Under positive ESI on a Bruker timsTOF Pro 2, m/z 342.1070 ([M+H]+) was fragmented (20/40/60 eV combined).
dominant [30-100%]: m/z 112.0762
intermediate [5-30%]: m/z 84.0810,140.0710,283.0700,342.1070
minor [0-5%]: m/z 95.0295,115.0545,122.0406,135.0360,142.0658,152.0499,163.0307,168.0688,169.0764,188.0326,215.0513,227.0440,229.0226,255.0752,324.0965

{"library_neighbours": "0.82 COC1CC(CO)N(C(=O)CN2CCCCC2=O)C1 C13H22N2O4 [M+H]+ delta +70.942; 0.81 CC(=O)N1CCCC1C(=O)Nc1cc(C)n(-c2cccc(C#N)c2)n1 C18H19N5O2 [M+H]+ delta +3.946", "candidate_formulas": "C20H20ClNS (-2.3 ppm), C15H14F3N3O3 (+2.9 ppm), C11H21FN3O4PS (+6.7 ppm), C18H19N3S2 (-6.8 ppm); 80 CHNOPSFCl formulas within 10 ppm", "formula": "C15H14F3N3O3", "groups": "amide, benzene ring, trifluoromethyl", "smiles": "CNC(=O)C1(c2nc(-c3ccccc3OC(F)(F)F)no2)CCC1", "name": "N-methyl-1-{3-[2-(trifluoromethoxy)phenyl]-1,2,4-oxadiazol-5-yl}cyclobutane-1-carboxamide"}
